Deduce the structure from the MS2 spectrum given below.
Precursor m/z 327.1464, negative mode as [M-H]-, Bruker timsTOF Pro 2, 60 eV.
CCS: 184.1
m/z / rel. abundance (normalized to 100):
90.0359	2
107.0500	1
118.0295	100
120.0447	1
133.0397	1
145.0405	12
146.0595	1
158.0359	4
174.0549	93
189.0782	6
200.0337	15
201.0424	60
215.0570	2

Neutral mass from [M-H]-: 327.1464 + 1.0073 = 328.1537 Da.
Candidate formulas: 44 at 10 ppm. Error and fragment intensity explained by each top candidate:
C17H20N4O3 +0.4 ppm, 100%
C12H21ClN8O +3.0 ppm, 99%
C12H29ClN4S2 +4.4 ppm, 97%
C15H19F3N4O +7.9 ppm, 100%
C13H16N10O +8.6 ppm, 100%
Product-ion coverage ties C17H20N4O3 with C13H16N10O; formula assigned as C17H20N4O3 (+0.4 ppm, RDBE 10).
Subformula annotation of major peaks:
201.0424 C9H5N4O2-, loss of C8H14O
189.0782 C9H9N4O-, loss of C8H10O2
158.0359 C8H4N3O-, loss of C9H15NO2
145.0405 C8H5N2O-, loss of C9H14N2O2
118.0295 C7H4NO-, loss of C10H15N3O2
This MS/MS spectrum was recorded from n1nc(-c2ccccc2OC)[nH]c1NC(=O)C1CCOC1C(=C)C, which has the formula C17H20N4O3.
Exact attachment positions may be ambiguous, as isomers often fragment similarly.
